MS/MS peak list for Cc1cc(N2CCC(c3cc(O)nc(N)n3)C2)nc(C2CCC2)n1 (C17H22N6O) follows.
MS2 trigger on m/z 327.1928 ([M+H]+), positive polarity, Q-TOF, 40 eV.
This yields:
30-100%: 299.1623 [C15H19N6O+] 282.1356 [C15H16N5O+]
5-30%: 240.1138 327.1934 [C17H23N6O+] 164.0825 [C8H10N3O+] 122.0604
0-5%: 136.0873 [C7H10N3+] 256.1562 [C14H18N5+]
CCS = 184.7
